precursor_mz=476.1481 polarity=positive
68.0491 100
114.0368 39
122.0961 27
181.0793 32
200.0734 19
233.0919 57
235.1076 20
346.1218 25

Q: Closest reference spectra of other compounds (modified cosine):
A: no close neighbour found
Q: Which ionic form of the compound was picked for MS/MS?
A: [M+H]+
Q: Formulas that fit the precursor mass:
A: C22H25N3O7S (-1.0 ppm), C12H29ClF3N7O3S2 (-1.2 ppm), C34H21NS (+2.8 ppm), C15H27F5NO8P (+2.9 ppm), C18H32F2NO5PS2 (-4.1 ppm); 154 CHNOPSFCl formulas within 5 ppm
Q: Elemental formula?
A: C22H25N3O7S
Q: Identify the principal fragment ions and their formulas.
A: 233.0919 C12H13N2O3+, 181.0793 C9H13N2S+, 122.0961 C8H12N+, 114.0368 C5H8NS+, 68.0491 C4H6N+
Q: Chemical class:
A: Lactams / Beta lactams
Q: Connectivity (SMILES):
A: CC(O)C1C(=O)N2C(C(=O)O)=C(SC3CNC(C(=O)Nc4cccc(C(=O)O)c4)C3)C(C)C12
Q: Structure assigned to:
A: Ertapenem
Q: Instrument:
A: Orbitrap ID-X
Q: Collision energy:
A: 20% (normalized)
